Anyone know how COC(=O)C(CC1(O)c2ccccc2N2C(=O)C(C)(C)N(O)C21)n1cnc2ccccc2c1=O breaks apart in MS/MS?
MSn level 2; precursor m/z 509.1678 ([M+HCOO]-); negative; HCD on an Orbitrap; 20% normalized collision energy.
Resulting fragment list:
#1 mz 145.0407 intens 100 (C8H5N2O-)
#2 mz 171.0927 intens 22 (C11H11N2-)
#3 mz 203.0457 intens 9 (C10H7N2O3-)
#4 mz 241.0973 intens 14 (C14H13N2O2-)
#5 mz 247.1176 intens 11
#6 mz 285.0865 intens 9 (C15H13N2O4-)
#7 mz 343.1540 intens 11
#8 mz 431.1335 intens 35
